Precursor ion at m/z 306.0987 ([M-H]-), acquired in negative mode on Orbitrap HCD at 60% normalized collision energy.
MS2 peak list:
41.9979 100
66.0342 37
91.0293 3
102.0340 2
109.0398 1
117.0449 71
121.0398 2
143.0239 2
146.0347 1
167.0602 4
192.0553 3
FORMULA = C16H13N5O2
SMILES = Cc1nc(Cn2cccc2C(=O)Nc2cccc(C#N)c2)no1
NAME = N-(3-cyanophenyl)-1-[(5-methyl-1,2,4-oxadiazol-3-yl)methyl]-1H-pyrrole-2-carboxamide
